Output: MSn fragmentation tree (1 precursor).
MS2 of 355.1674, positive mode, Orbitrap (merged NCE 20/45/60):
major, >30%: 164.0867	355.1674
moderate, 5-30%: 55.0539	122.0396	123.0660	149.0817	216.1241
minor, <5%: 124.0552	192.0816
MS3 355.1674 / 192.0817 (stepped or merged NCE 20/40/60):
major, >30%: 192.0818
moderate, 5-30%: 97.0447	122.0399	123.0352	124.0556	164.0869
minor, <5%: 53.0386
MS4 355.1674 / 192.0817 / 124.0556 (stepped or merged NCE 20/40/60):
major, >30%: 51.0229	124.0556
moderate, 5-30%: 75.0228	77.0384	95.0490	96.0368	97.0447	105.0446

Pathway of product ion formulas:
C18H20FN6O+, minus C7H9N5 gives C11H11FNO+, minus C4H4O gives C7H7FN+
- Which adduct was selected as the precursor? [M+H]+
- Neutral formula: C18H19FN6O
- Elucidated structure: CCc1cc(NC2CCCN(c3ccccc3F)C2=O)n2ncnc2n1
